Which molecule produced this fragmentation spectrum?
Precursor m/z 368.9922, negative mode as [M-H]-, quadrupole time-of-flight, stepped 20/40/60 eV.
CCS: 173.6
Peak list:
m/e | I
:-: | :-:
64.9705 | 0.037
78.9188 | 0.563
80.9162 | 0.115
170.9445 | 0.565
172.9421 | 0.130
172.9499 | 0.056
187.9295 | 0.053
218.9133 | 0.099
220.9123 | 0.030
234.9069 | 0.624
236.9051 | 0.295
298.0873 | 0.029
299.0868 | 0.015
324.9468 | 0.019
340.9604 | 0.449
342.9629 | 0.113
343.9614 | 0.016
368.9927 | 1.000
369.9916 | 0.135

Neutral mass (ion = [M-H]-): 368.9922 + 1.0073 = 369.9995 Da.
Elemental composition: C14H15BrN2O3S, +2.2 ppm, RDBE 8.
Assigned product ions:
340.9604 C12H10BrN2O3S-, loss of ethylene (C2H4)
234.9069 C6H4BrO3S-, loss of C8H10N2
218.9133 C6H4BrO2S-, loss of C8H10N2O
170.9445 C6H4BrO-, loss of C8H10N2O2S
78.9188 Br-, loss of C14H14N2O3S; bromide
64.9705 HO2S-, loss of C14H13BrN2O
Substructures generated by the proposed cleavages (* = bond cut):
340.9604 *Oc1ccc(Br)cc1S(=O)(=O)NCc1cccnc1
234.9069 *Oc1ccc(Br)cc1S(*)(=O)=O
218.9133 *c1ccc(Br)cc1S(*)(=O)=O
170.9445 *Oc1ccc(Br)cc1*
It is 5-bromo-2-ethoxy-N-[(pyridin-3-yl)methyl]benzene-1-sulfonamide, C14H15BrN2O3S; SMILES string CCOc1ccc(Br)cc1S(=O)(=O)NCc1cccnc1.
